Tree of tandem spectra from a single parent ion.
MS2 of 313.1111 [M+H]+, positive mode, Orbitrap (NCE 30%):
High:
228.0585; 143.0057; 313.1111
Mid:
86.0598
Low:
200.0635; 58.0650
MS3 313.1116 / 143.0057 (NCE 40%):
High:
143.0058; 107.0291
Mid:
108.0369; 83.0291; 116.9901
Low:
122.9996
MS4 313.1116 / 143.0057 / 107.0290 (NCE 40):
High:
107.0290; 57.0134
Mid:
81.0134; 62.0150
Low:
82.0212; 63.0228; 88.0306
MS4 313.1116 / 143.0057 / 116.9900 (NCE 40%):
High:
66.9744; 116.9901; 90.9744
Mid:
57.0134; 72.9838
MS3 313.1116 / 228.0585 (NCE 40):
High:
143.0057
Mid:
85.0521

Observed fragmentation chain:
C15H19ClFN2O2+, minus C8H14N2O2 gives C7H5ClF+, minus ClH gives C7H4F+
C15H19ClFN2O2+, minus C8H14N2O2 gives C7H5ClF+, minus C2H2 gives C5H3ClF+
C15H19ClFN2O2+, minus C4H7NO gives C11H12ClFNO+
Formula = C15H18ClFN2O2
Smiles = c1(F)cccc(Cl)c1CN1CCOC(C(=O)NC2CC2)C1
